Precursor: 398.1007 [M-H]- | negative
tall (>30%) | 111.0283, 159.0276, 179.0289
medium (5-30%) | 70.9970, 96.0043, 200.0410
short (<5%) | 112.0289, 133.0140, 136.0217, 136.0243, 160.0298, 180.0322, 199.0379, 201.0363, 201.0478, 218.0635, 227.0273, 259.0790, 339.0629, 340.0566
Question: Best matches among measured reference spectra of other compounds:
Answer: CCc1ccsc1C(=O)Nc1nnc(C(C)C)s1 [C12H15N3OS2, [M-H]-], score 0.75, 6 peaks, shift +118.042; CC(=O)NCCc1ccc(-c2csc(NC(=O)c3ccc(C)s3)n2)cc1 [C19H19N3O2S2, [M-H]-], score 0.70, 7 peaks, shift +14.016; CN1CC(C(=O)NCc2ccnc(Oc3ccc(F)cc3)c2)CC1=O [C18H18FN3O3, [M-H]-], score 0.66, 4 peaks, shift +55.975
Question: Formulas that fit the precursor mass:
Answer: C22H16F3NO3 (-0.6 ppm), C20H21N3O2S2 (+1.1 ppm), C16H27ClFNO3S2 (-6.3 ppm), C17H17N7O3S (-8.5 ppm); 169 CHNOPSFCl formulas within 10 ppm
Question: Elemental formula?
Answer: C20H21N3O2S2
Question: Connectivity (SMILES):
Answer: CC(=O)NC(C)c1ccc(-c2csc(NC(=O)c3cc(C)c(C)s3)n2)cc1
Question: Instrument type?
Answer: Bruker timsTOF Pro 2
Question: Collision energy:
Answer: 60 eV
Question: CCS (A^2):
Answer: 214.8
